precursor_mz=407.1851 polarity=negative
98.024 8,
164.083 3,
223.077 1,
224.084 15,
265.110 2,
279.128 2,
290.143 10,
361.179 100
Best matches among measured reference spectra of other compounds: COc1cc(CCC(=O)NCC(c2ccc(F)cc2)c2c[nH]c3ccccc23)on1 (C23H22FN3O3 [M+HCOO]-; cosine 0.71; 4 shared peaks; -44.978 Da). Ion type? [M+HCOO]-. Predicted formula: C17H23FN6O2. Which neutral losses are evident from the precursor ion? CH2O2 (formic acid from the adduct) to 361.179. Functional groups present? amide; lactam; imidazole; pyrazole. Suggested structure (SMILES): CCN1C(=O)CC(C(=O)NCc2cnn(CCF)c2)C1c1nccn1C. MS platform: Bruker timsTOF Pro 2. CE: 20/40/60 eV combined. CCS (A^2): 194.2.
